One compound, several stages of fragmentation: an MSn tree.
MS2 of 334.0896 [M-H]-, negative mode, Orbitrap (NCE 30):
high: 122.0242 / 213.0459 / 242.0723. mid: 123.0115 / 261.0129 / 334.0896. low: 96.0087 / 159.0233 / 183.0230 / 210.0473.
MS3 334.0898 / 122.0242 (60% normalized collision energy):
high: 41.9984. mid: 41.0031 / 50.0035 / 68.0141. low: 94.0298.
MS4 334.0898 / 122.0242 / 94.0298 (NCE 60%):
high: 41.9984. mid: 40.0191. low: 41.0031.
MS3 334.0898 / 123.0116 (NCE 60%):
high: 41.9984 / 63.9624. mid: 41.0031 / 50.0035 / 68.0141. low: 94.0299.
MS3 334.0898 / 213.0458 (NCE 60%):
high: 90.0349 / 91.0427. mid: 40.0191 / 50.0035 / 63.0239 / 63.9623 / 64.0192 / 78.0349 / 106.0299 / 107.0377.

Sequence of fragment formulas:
C12H20N3O4S2-, minus C9H13N3OS gives C3H7O3S-
C12H20N3O4S2-, minus C3H9N2OS gives C9H11NO3S-
Chemical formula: C12H21N3O4S2. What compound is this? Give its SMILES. CN=S(=O)(c1ccc(NS(=O)(=O)CCOC)cc1)N(C)C.
